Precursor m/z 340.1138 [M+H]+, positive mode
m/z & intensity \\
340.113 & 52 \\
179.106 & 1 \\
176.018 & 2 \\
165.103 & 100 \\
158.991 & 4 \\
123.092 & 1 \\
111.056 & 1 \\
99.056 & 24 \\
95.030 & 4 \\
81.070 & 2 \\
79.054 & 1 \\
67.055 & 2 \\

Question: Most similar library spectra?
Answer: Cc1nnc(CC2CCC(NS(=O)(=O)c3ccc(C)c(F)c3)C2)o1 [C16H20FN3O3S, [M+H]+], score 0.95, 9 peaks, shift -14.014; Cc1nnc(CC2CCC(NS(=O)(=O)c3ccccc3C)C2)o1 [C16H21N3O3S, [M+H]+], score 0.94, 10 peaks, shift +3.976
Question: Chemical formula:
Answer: C15H18FN3O3S
Question: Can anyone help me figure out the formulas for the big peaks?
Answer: 165.103 C9H13N2O+, 158.991 C6H4FO2S+, 99.056 C4H7N2O+, 95.030 C6H4F+
Question: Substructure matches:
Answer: sulfonamide, benzene ring, aryl fluoride
Question: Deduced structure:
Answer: Cc1nnc(CC2CCC(NS(=O)(=O)c3ccccc3F)C2)o1
Question: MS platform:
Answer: Bruker timsTOF Pro 2
Question: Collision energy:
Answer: 20/40/60 eV combined
